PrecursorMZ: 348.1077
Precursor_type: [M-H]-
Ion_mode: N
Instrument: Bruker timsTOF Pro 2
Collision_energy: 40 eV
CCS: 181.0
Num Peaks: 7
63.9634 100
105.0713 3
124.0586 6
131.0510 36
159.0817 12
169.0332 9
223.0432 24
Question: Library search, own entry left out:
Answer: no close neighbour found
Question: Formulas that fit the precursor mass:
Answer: C18H20FNO3S (+0.5 ppm), C12H25ClFNO5S (+6.8 ppm), C18H15N5O3 (-7.2 ppm), C11H21ClN7O2P (-9.5 ppm); 79 CHNOPSFCl formulas within 10 ppm
Question: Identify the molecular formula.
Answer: C18H20FNO3S
Question: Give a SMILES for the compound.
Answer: c1cc(F)c(NC(=O)CCS(=O)(=O)Cc2cccc(C)c2)cc1C
Question: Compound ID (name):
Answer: N-(2-fluoro-5-methylphenyl)-3-[(3-methylphenyl)methanesulfonyl]propanamide
